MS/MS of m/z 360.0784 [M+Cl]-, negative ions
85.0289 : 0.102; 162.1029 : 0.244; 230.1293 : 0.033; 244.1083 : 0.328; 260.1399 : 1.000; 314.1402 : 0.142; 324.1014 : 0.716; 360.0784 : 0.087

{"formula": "C14H19N3O4S", "neutral_losses": "ClH (hydrogen chloride) to 324.1014", "groups": "amide, aniline nitrogen, sulfonamide, benzene ring", "smiles": "Cc1cc2c(cc1NC(=O)C1CCOC1)N(C)S(=O)(=O)N2C", "instrument": "Orbitrap ID-X", "collision_energy": "stepped or merged NCE 15/20/60"}
